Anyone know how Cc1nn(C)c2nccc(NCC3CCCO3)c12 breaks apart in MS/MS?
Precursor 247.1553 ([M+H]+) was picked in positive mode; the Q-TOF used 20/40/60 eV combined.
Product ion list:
[mass_to_charge 104.050 | y 6; mass_to_charge 119.061 | y 5; mass_to_charge 132.057 | y 8; mass_to_charge 146.072 | y 3; mass_to_charge 147.077 | y 10; mass_to_charge 161.085 | y 4; mass_to_charge 163.098 | y 25; mass_to_charge 174.103 | y 2; mass_to_charge 175.099 | y 5; mass_to_charge 176.105 | y 5; mass_to_charge 187.098 | y 5; mass_to_charge 201.113 | y 3; mass_to_charge 247.156 | y 100]
